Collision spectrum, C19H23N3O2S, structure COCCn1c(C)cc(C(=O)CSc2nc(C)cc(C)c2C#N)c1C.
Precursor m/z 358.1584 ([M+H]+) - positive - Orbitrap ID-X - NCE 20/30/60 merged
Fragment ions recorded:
large (over 30%): m/z 177.0477 [C9H9N2S+]; 205.0428 [C10H9N2OS+]
medium (5 to 30%): m/z 133.0751; 149.0701; 180.1022 [C10H14NO2+]; 358.1589 [C19H24N3O2S+]
